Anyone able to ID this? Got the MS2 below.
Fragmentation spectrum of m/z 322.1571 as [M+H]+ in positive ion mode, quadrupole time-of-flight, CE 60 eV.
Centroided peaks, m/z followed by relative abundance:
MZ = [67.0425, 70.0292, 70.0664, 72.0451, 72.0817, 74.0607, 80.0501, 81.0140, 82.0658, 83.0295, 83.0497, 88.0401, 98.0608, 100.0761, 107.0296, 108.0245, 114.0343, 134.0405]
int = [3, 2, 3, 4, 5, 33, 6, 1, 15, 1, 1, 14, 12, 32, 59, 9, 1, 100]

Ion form [M+H]+; neutral M computed as 322.1571 - 1.0073 = 321.1498.
35 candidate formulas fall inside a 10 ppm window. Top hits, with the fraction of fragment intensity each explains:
C16H20FN3O3 +3.0 ppm, 100%
C16H23N3O2S -4.0 ppm, 80%
C14H17F2N7 -4.8 ppm, 79%
C11H23N5O4S +8.6 ppm, 79%
C21H20FNO -9.6 ppm, 95%
The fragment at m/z 88.0401 argues against C21H20FNO, since only C16H20FN3O3 gives a fit, namely C3H6NO2+.
C16H20FN3O3 explains the most fragment signal, so it is taken as the formula (+3.0 ppm, 8 rings plus double bonds).
With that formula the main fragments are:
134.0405 C8H5FN+, loss of C8H16N2O3
107.0296 C7H4F+, loss of C9H17N3O3
100.0761 C5H10NO+, loss of C11H11FN2O2; methylene-morpholinium
98.0608 C5H8NO+, loss of C11H13FN2O2
88.0401 C3H6NO2+, loss of C13H15FN2O
82.0658 C5H8N+, loss of C11H13FN2O3
74.0607 C3H8NO+, loss of C13H13FN2O2
Structural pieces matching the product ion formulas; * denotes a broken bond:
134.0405 *Cc1ccc(C#N)c(F)c1
107.0296 *Cc1ccc(*)c(F)c1
100.0761 *CC1CN(*)CCO1
98.0608 *CC1CN(*)CCO1
Hence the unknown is C(C)OCC1CN(C(=O)NCc2ccc(C#N)c(F)c2)CCO1, corresponding to C16H20FN3O3.
Isomers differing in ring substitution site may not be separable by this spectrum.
